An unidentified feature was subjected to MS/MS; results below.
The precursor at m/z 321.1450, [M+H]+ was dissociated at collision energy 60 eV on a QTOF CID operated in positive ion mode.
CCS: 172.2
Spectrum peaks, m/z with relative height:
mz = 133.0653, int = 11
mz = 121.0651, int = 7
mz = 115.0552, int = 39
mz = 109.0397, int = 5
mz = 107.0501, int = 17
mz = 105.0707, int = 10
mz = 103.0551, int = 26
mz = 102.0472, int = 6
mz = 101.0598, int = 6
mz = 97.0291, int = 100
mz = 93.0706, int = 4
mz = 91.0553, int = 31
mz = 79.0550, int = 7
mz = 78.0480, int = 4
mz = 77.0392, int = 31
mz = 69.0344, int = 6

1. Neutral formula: C16H20N2O5
2. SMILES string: COC1(c2nnc(COc3ccc(CCO)cc3)o2)CCOC1
